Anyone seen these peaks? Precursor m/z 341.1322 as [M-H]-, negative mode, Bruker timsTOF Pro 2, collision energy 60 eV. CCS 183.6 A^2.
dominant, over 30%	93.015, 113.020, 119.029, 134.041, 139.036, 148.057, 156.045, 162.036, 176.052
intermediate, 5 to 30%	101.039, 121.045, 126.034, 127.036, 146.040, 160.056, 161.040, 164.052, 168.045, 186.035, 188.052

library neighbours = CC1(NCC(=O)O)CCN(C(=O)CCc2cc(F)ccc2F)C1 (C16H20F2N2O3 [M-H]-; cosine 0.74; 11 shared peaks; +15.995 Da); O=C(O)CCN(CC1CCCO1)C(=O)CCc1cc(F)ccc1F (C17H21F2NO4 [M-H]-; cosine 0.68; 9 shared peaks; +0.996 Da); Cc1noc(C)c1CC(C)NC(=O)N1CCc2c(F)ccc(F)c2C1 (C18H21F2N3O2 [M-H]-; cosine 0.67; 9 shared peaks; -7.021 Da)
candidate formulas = C16H20F2N2O4 (+1.1 ppm), C11H18N8O5 (-1.6 ppm), C12H19FN8OS (+2.4 ppm); 64 CHNOPSFCl formulas within 10 ppm
formula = C16H20F2N2O4
fragments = 162.036 C9H5FNO-; 156.045 C10H6NO-; 148.057 C9H7FN-; 139.036 C8H5F2-; 134.041 C8H5FN-; 119.029 C8H4F-; 113.020 C6H3F2-; 93.015 C6H2F-
smiles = CN(CC(=O)O)C1CN(C(=O)CCc2cc(F)ccc2F)CC1O
